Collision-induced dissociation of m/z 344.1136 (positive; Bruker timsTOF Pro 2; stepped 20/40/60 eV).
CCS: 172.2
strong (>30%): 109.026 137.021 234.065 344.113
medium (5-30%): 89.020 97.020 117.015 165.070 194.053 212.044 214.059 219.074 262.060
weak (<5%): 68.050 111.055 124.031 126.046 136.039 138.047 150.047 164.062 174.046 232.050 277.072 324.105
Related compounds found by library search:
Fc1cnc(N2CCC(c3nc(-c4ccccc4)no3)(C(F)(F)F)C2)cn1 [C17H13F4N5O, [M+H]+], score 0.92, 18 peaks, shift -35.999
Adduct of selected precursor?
[M+H]+
Enter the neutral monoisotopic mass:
343.1056
Assigned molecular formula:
C14H13F4N5O
Write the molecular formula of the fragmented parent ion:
C14H14F4N5O+
What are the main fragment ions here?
234.065 C9H8F4N3+, 232.050 C9H6F4N3+, 219.074 C9H10F3N2O+, 164.062 C8H7FN3+, 111.055 C5H7N2O+, 109.026 C4H4F3+, 97.020 C4H2FN2+, 89.020 C4H3F2+
Canonical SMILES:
Fc1cnc(N2CCC(c3nc(C4CC4)no3)(C(F)(F)F)C2)cn1
